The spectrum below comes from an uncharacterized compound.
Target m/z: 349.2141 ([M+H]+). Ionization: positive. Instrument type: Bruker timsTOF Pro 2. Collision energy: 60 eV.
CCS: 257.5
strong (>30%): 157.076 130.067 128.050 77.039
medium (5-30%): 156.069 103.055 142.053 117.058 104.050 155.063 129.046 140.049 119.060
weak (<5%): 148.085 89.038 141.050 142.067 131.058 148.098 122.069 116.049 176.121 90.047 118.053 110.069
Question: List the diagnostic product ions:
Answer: 77.039 = phenyl
Question: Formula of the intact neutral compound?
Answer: C20H24N6
Question: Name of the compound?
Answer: 1-(6-methylpyridazin-3-yl)-N-[(1-phenyl-1H-pyrazol-4-yl)methyl]piperidin-3-amine
Question: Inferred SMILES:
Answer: Cc1ccc(N2CCCC(NCc3cnn(-c4ccccc4)c3)C2)nn1
